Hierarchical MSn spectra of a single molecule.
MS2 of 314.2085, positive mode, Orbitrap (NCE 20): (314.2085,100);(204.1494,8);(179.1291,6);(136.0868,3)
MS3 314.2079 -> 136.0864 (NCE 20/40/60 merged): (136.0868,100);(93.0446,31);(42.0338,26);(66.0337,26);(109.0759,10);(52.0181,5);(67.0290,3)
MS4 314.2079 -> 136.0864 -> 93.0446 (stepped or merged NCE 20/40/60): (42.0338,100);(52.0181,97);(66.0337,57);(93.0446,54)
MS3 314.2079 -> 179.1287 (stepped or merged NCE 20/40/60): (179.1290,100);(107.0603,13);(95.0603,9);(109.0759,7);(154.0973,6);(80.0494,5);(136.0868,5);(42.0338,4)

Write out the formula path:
C16H24N7+ -(C9H14N4)-> C7H10N3+ -(C2H5N)-> C5H5N2+
C16H24N7+ -(C7H9N3)-> C9H15N4+
ADDUCT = [M+H]+
FORMULA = C16H23N7
NAME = N,N,6-trimethyl-2-[4-(3-methylpyrazin-2-yl)piperazin-1-yl]pyrimidin-4-amine
SMILES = Cc1cc(N(C)C)nc(N2CCN(c3nccnc3C)CC2)n1
